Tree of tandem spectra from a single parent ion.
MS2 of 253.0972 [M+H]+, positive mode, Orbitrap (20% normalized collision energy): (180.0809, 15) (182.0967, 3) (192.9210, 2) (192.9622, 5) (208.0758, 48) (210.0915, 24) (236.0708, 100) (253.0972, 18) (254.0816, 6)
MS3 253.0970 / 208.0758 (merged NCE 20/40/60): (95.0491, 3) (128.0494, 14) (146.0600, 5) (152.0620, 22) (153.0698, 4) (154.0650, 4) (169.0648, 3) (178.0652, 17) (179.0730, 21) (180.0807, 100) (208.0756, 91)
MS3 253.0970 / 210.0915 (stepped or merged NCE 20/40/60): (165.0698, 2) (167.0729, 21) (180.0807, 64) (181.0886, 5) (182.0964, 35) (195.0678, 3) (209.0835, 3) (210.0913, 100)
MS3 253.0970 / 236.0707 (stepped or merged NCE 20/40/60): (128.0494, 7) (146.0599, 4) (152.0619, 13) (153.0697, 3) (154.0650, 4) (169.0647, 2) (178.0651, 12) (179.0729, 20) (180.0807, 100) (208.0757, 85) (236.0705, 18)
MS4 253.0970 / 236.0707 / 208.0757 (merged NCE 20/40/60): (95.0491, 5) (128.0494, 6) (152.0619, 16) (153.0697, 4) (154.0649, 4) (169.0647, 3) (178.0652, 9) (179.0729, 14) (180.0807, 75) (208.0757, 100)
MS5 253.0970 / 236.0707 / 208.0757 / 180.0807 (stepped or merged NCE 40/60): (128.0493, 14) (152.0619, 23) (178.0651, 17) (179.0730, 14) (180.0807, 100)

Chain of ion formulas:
C15H13N2O2+, minus CH3NO gives C14H10NO+
C15H13N2O2+, minus CHNO gives C14H12NO+
C15H13N2O2+, minus H3N gives C15H10NO2+, minus CO gives C14H10NO+, minus CO gives C13H10N+
Question: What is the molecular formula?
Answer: C15H12N2O2
Question: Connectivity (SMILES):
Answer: NC(=O)N1c2ccccc2CC(=O)c2ccccc21
Question: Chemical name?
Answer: Oxcarbazepine
